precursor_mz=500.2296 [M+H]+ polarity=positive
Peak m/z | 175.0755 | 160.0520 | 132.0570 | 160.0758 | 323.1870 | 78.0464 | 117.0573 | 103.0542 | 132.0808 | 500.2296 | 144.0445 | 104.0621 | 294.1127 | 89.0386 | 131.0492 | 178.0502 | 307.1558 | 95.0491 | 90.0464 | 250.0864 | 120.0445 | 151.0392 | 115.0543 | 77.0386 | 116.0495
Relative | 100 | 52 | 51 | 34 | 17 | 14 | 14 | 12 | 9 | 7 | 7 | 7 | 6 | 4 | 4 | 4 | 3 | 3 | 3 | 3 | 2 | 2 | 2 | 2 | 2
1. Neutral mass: 499.2220
2. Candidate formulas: C28H29N5O4 (+0.7 ppm), C21H35ClN7O3P (-0.9 ppm), C20H39ClFN5O2S2 (+1.1 ppm), C20H38F5NO3S2 (+2.0 ppm), C17H37ClF3N5O4S (+3.3 ppm); 116 CHNOPSFCl formulas within 5 ppm
3. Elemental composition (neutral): C28H29N5O4
4. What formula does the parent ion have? C28H30N5O4+
5. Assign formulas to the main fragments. 175.0755 C11H11O2+; 160.0520 C10H8O2+; 132.0570 C9H8O+
6. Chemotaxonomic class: Diazinanes / Piperazines
7. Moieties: amide; methoxy; urea; benzene ring; pyridine; piperazine
8. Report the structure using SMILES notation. COc1cccc2c1OC1(C)CC2NC(=O)N1c1cccc(C(=O)N2CCN(c3ccccn3)CC2)c1
9. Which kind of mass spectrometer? Orbitrap ID-X, MSn scans merged into one pseudo-MS2
10. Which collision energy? stepped or merged NCE 20/30/40/60
